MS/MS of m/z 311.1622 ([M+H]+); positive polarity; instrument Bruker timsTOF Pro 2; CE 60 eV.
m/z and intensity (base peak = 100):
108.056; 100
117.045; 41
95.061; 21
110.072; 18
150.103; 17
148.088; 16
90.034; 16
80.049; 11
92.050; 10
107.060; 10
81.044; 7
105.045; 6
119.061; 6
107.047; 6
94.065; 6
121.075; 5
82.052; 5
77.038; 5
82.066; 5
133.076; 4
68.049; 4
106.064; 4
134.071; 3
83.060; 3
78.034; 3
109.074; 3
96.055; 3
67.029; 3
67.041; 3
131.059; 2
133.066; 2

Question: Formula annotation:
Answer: C16H18N6O
Question: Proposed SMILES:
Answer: Cc1nc(C(=O)NC2CCN(c3cnn(C)c3)C2)ccc1C#N
Question: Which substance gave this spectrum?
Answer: 5-cyano-6-methyl-N-[1-(1-methyl-1H-pyrazol-4-yl)pyrrolidin-3-yl]pyridine-2-carboxamide
